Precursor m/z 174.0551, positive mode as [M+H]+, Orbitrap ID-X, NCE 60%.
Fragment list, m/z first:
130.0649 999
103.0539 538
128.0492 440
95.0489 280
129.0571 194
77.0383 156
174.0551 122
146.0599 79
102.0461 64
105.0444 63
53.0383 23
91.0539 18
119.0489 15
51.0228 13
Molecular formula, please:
C10H7NO2
Output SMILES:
O=C(O)c1ccc2ncccc2c1
Proper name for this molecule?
Quinoline-6-carboxylic acid
